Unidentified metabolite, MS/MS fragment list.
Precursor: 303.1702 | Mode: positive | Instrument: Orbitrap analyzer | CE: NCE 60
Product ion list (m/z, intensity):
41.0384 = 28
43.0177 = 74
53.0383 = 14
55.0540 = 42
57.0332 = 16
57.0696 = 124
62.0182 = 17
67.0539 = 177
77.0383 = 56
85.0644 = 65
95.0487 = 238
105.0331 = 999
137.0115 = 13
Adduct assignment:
[M+H]+
Which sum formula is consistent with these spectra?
C17H22N2O3
Please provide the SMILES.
O=C(c1ccccc1)N1CCN(C(=O)C2CCOCC2)CC1
Common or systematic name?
1-benzoyl-4-(oxane-4-carbonyl)piperazine
